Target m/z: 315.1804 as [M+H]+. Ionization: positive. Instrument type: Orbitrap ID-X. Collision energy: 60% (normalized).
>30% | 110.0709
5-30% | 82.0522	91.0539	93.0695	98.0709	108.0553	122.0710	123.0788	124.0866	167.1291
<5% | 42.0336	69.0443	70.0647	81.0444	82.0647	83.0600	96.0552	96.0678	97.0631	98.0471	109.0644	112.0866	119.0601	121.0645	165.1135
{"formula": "C17H22N4O2", "groups": "amide; aniline nitrogen; benzene ring; piperazine; imidazole", "smiles": "Cc1ccc(OCC(=O)N2CCN(c3nccn3C)CC2)cc1"}
